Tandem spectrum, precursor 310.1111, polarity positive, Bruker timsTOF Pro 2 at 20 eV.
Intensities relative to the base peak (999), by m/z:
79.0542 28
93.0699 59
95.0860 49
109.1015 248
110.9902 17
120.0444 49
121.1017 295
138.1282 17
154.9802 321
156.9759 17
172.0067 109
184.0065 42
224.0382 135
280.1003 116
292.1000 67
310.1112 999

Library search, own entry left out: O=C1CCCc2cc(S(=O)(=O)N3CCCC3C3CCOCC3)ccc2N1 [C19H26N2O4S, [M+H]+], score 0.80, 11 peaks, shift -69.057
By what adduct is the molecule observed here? [M+H]+
Molecule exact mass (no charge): 309.1035
Which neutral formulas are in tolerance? C13H13F2N5O2 (+0.3 ppm), C8H19N7O2S2 (-1.1 ppm), C15H19NO4S (+1.1 ppm); 43 CHNOPSFCl formulas within 10 ppm
Which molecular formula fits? C15H19NO4S
Note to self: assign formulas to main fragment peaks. 280.1003 C14H18NO3S+, 224.0382 C10H10NO3S+, 154.9802 C6H3O3S+, 121.1017 C9H13+, 109.1015 C8H13+
Which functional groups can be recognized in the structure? carboxylic acid, amide, pyrrolidine, thiophene
Output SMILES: O=C(O)c1ccc(C(=O)N2CCCC2C2CCOCC2)s1
Best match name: 5-[2-(oxan-4-yl)pyrrolidine-1-carbonyl]thiophene-2-carboxylic acid
